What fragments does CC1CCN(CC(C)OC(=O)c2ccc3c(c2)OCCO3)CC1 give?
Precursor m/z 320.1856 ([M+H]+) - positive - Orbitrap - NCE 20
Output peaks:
dominant: [320.1855, 140.1432]
intermediate: [221.0810, 163.0390]
